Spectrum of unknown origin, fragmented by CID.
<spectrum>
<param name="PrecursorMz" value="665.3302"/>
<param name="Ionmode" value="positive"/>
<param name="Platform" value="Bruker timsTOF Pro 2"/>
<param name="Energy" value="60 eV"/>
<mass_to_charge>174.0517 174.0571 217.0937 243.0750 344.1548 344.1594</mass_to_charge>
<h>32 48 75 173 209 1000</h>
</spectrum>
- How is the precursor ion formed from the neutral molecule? [2M+Na]+
- Top-ranked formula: C16H23N3O4
- SMILES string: CC(=O)Nc1cccc(OCCNC(=O)NC2CCOCC2)c1
- So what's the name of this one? N-[3-(2-{[(oxan-4-yl)carbamoyl]amino}ethoxy)phenyl]acetamide
